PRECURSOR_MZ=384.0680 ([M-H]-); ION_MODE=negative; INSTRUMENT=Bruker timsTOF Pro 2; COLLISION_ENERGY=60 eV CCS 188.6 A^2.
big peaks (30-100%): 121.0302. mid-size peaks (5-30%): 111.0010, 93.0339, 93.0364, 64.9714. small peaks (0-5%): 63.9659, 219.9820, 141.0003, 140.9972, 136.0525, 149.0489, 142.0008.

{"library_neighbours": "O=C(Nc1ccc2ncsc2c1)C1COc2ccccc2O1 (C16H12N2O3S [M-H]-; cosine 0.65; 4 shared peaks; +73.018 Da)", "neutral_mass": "385.0751", "formula": "C17H20ClNO5S", "rdbe": "8", "smiles": "COc1ccc(CCNS(=O)(=O)c2cc(Cl)ccc2OC)cc1OC", "name": "5-chloro-N-[2-(3,4-dimethoxyphenyl)ethyl]-2-methoxybenzene-1-sulfonamide"}
